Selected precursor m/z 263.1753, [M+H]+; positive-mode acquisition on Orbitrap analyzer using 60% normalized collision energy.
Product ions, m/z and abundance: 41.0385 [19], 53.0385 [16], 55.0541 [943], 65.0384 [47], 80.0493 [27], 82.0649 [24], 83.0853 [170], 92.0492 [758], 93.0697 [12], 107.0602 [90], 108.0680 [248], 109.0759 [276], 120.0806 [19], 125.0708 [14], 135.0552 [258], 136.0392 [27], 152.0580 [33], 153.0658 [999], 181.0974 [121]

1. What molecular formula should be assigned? C15H22N2O2
2. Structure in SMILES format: CCOC(=O)c1ccc(NC2CCCCC2)c(N)c1
3. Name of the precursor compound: Ferrostatin-1
